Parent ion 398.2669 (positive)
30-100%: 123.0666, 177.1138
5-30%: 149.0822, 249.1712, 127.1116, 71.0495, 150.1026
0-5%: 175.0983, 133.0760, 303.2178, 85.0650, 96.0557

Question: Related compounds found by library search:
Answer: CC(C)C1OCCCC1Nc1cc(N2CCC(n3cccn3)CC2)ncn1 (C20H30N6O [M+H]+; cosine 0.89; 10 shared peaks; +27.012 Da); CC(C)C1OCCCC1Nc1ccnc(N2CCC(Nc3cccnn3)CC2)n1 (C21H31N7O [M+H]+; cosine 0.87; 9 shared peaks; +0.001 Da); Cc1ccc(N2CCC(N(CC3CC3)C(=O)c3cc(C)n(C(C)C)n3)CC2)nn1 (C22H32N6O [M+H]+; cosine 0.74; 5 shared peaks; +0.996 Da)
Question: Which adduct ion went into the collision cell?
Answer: [M+H]+
Question: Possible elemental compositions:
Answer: C21H31N7O (+1.5 ppm), C20H35F4NO2 (-1.9 ppm), C20H41ClFNOS (+3.7 ppm), C14H36N7O4P (+7.5 ppm); 37 CHNOPSFCl formulas within 10 ppm
Question: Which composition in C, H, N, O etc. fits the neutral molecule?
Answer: C21H31N7O
Question: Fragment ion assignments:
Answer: 177.1138 C9H13N4+; 149.0822 C7H9N4+; 123.0666 C5H7N4+
Question: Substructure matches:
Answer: piperidine, pyrimidine
Question: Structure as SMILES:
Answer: CC(C)C1OCCCC1Nc1cc(N2CCC(Nc3cccnn3)CC2)ncn1
Question: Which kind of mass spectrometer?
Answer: Bruker timsTOF Pro 2
Question: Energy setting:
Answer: 60 eV
Question: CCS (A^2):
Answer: 200.2
